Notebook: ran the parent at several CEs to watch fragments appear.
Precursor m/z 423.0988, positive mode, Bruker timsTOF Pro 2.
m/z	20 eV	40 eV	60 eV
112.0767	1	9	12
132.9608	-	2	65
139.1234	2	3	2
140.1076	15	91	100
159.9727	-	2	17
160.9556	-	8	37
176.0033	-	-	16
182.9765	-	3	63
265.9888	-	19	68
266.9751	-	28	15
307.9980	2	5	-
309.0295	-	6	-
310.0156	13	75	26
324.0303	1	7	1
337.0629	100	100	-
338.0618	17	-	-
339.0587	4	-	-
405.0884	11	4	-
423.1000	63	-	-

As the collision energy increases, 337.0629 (C15H15Cl2N4O+) gives way to 140.1076 (C8H14NO+) as the dominant ion.
Question: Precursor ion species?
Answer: [M+H]+
Question: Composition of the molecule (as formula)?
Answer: C19H20Cl2N4O3
Question: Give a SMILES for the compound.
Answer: CCN1CCN(C(=O)c2ccc(Oc3cccc(Cl)c3Cl)nn2)C(C)(C)C1=O
